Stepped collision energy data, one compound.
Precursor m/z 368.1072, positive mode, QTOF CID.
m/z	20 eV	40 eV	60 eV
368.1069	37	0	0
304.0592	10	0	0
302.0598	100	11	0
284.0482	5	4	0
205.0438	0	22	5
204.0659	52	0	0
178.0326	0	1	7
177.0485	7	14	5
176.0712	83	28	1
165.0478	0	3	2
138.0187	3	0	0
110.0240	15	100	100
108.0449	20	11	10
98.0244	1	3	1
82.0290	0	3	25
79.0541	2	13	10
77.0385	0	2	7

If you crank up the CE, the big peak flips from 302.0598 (C14H12N3O3S+) to 110.0240 (C5H4NO2+).
adduct: [M+H]+
fragments: 302.0598 C14H12N3O3S+, 205.0438 C10H9N2OS+, 204.0659 C11H10NO3+, 177.0485 C9H9N2S+, 176.0712 C10H10NO2+, 110.0240 C5H4NO2+, 108.0449 C6H6NO+, 82.0290 C4H4NO+
formula: C19H17N3O3S
smiles: N#Cc1c(NC(=O)CN2C(=O)C3C4C=CC(C4)C3C2=O)sc2c1CCC2
